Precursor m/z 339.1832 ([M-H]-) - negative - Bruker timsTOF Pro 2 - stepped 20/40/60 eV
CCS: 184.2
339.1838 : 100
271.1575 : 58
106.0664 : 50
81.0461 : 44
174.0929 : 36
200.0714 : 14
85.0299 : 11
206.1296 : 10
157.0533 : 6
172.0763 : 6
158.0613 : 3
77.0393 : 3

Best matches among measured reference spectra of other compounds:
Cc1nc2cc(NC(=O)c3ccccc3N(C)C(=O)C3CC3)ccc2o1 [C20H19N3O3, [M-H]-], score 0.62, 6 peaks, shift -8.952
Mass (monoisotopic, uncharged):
340.1899
Formulas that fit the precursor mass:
C19H24N4O2 (+1.6 ppm), C18H29ClN2O2 (-3.8 ppm), C19H29FO2S (+9.5 ppm); 38 CHNOPSFCl formulas within 10 ppm
Predicted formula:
C19H24N4O2
Main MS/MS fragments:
271.1575 C15H19N4O-; 106.0664 C7H8N-; 81.0461 C4H5N2-
Substructures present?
amide, benzene ring, imidazole
Structure, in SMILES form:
Cc1nccn1CCCNC(=O)c1ccccc1N(C)C(=O)C1CC1
